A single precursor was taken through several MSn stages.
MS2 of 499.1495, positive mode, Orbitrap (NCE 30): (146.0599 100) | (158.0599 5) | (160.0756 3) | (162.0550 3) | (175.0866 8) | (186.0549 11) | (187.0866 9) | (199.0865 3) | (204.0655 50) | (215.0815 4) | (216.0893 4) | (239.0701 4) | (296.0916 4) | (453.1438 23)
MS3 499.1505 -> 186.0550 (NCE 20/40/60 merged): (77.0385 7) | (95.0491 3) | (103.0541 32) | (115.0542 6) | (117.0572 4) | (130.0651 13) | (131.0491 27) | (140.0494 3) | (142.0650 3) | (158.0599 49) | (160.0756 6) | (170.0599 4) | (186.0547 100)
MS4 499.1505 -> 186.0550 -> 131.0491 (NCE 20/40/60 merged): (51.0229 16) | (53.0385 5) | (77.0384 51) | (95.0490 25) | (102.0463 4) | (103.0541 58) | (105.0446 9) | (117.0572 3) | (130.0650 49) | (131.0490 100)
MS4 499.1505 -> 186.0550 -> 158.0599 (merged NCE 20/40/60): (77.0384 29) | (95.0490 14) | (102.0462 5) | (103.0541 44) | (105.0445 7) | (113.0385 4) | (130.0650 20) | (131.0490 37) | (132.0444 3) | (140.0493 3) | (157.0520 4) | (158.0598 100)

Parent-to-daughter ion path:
C28H23N2O7+ -(C17H15NO5)-> C11H8NO2+ -(C2HNO)-> C9H7O+
C28H23N2O7+ -(C17H15NO5)-> C11H8NO2+ -(CO)-> C10H8NO+
Adduct	[M+H]+
Formula	C28H22N2O7
Class	Phenylpropanoids and polyketides > Neoflavonoids > Neoflavones
Name	EiM07-29406
Smiles	O=C(COc1ccc2c(-c3ccccc3)cc(=O)oc2c1)NC(Cc1c[nH]c2ccc(O)cc12)C(=O)O
